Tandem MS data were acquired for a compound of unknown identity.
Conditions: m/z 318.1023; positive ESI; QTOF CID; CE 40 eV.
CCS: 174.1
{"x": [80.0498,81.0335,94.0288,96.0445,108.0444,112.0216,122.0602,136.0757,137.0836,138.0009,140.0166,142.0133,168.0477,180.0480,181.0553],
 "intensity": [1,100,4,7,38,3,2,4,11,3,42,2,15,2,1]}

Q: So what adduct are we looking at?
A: [M+H]+
Q: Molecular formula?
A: C14H15N5O2S
Q: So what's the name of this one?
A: 5-ethoxy-2-[({1-[(furan-2-yl)methyl]-1H-1,2,3,4-tetrazol-5-yl}sulfanyl)methyl]pyridine
Q: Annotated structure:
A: CCOc1ccc(CSc2nnnn2Cc2ccco2)nc1
